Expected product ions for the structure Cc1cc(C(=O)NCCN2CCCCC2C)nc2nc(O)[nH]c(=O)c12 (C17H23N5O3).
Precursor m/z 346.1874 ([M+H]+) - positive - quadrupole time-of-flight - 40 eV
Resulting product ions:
mz,intensity,formula
100.113,2,C6H14N+
126.128,3,C8H16N+
160.051,14,C8H6N3O+
186.031,4,C9H4N3O2+
203.057,100,C9H7N4O2+
204.048,22,
247.084,83,C11H11N4O3+
Ion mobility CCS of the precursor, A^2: 181.4
